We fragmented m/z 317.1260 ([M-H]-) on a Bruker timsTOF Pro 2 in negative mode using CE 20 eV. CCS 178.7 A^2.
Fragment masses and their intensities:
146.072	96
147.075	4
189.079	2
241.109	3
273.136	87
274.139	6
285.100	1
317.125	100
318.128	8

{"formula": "C15H18N4O4", "smiles": "C(=O)(c1cnc2cc(C)nn2c1C)N1CCC(OC)(C(=O)O)C1"}
